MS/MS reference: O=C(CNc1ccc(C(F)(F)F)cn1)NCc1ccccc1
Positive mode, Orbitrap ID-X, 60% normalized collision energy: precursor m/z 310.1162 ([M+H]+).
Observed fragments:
intense, >30% at m/z 175.0478 [C7H6F3N2+].
moderate, 5-30% at m/z 91.0540 [C7H7+] 164.0318 148.0368 [C6H5F3N+].
